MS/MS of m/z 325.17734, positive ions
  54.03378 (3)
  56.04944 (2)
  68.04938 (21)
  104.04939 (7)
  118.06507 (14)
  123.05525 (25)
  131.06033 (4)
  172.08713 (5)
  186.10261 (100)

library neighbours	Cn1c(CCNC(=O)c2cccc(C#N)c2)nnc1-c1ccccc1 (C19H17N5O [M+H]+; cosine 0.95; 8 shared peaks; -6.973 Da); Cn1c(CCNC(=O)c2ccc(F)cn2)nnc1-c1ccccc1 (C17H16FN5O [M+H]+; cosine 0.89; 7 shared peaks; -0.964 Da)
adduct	[M+H]+
formula	C17H20N6O
fragments	186.10261 C11H12N3+, 172.08713 C10H10N3+, 123.05525 C6H7N2O+
smiles	Cc1cc(C(=O)NCCc2nnc(-c3ccccc3)n2C)n(C)n1
instrument	Orbitrap ID-X
collision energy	NCE 60
